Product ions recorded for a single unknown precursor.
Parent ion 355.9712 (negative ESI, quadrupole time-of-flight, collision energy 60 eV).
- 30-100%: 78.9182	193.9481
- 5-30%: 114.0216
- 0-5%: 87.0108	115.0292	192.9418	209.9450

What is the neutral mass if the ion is [M-H]-? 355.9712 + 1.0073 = 356.9785 Da.
Elemental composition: C12H12BrN3O3S, +0.6 ppm, RDBE 8.
Explaining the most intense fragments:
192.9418 C7H2BrN2-, loss of C5H9NO3S
115.0292 C7H3N2-, loss of C5H8BrNO3S
78.9182 Br-, loss of C12H11N3O3S; bromide
Substructure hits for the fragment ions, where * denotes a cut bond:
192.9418 *c1c[nH]c2ncc(Br)cc12
115.0292 *c1cnc2[nH]cc(*)c2c1
Assigned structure O=S(=O)(c1c[nH]c2ncc(Br)cc12)N1CCOC2CC21; molecular formula C12H12BrN3O3S.
